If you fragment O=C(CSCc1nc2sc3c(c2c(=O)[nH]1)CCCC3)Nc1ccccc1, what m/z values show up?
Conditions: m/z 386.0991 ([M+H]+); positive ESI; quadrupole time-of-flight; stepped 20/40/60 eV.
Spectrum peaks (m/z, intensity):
94.0655:119 106.0654:999 163.0333:187 180.0483:643 191.0643:697 192.0618:134 208.0412:550 251.0306:123 265.0465:664 267.0434:88 293.0414:140 386.0997:194
CCS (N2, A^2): 195.2
